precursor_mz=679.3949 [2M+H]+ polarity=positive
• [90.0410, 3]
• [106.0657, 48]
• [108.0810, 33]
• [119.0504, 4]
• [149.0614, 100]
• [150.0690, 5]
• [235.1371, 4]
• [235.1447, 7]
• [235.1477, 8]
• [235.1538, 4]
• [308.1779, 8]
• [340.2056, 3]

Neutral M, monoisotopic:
339.1947
Give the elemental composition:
C20H25N3O2
Determine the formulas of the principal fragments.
149.0614 C9H9O2+; 108.0810 C7H10N+; 106.0657 C7H8N+
What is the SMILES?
COCc1cccc(C(=O)N2CCN(C(C)c3cccnc3)CC2)c1
Which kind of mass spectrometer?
Bruker timsTOF Pro 2
Which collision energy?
60 eV
